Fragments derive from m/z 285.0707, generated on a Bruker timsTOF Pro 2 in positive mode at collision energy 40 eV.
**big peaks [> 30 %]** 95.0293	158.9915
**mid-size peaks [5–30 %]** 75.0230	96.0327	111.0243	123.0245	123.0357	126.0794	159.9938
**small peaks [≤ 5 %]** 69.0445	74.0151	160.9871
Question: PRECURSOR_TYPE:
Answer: [M+H]+
Question: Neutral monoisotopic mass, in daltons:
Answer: 284.0631
Question: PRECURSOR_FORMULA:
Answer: C12H14FN2O3S+
Question: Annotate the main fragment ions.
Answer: 158.9915 C6H4FO2S+; 126.0794 C6H10N2O+; 95.0293 C6H4F+; 75.0230 C6H3+; 74.0151 C6H2+
Question: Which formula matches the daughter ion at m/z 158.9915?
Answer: C6H4FO2S+
Question: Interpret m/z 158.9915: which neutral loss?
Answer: C6H10N2O
Question: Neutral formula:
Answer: C12H13FN2O3S
Question: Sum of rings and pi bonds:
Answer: 7
Question: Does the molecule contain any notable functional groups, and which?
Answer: benzene ring, aryl fluoride
Question: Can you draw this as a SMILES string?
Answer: CC(C)c1noc(CS(=O)(=O)c2ccccc2F)n1
Question: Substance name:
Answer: 5-[(2-fluorobenzenesulfonyl)methyl]-3-(propan-2-yl)-1,2,4-oxadiazole
